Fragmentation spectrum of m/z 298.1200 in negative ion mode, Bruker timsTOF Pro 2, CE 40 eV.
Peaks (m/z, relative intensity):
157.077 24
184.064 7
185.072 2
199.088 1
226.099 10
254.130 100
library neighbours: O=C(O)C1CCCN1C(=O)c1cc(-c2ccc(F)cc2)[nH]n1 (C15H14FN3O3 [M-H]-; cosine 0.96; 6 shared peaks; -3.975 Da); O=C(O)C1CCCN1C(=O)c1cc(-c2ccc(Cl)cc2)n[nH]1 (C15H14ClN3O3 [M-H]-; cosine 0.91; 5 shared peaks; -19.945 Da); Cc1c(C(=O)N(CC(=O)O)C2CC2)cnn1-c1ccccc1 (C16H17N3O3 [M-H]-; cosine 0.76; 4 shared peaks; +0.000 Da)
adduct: [M-H]-
neutral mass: 299.1270
formula: C16H17N3O3
precursor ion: C16H16N3O3-
smiles: OC(=O)C1CCCN1C(=O)c1cc(-c2ccc(C)cc2)n[nH]1
